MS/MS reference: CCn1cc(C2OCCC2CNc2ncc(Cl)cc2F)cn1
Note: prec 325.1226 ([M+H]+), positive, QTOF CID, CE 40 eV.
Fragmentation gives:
**W, up to 5%** 81.0451 [C4H5N2+],122.0972,129.9865 [C5H2ClFN+],133.0770,136.1002,151.0873 [C8H11N2O+],161.1084
**M, 5 to 30%** 94.0659,109.0767,121.0769,137.1083,149.1083,179.1188 [C10H15N2O+]
**S, over 30%** 159.0128 [C6H5ClFN2+],167.1187 [C9H15N2O+]
CCS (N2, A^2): 172.2
